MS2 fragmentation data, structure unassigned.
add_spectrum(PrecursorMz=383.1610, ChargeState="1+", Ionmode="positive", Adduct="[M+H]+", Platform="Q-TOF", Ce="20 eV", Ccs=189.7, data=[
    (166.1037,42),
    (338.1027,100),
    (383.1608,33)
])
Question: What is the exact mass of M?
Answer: 382.1529
Question: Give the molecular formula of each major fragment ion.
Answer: 338.1027 C15H12F4N5+, 166.1037 C10H13FN+
Question: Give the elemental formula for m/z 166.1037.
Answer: C10H13FN+
Question: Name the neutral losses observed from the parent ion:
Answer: C2H7N (dimethylamine or ethylamine) to 338.1027
Question: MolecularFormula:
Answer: C17H18F4N6
Question: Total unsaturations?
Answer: 10
Question: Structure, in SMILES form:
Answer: Cc1cc(NCC(c2ccc(F)cc2)N(C)C)n2nc(C(F)(F)F)nc2n1
